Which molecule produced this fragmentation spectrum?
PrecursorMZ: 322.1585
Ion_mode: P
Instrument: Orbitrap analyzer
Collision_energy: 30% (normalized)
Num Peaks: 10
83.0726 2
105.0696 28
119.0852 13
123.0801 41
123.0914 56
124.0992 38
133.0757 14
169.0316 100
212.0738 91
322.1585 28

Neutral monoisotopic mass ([M+H]+): 322.1585 - 1.0073 = 321.1512 Da
A 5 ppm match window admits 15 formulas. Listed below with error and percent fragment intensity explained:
C16H23N3O2S +0.4 ppm, 100%
C14H17F2N7 -0.4 ppm, 89%
C13H24FN3O3S -3.2 ppm, 96%
C14H28NO3PS -4.8 ppm, 72%
best_formula=C16H23N3O2S ppm_error=+0.4 rdbe=7
Fragment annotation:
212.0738 C10H14NO2S+, loss of C6H10N2
169.0316 C8H9O2S+, loss of C8H15N3
124.0992 C7H12N2+, loss of C9H12NO2S
123.0914 C7H11N2+, loss of C9H13NO2S
105.0696 C8H9+, loss of C8H15N3O2S
The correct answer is N,2,5-trimethyl-N-[(1,3,5-trimethyl-1H-pyrazol-4-yl)methyl]benzenesulfonamide, C16H23N3O2S, SMILES S(=O)(=O)(c1cc(C)ccc1C)N(C)Cc1c(C)nn(C)c1C.
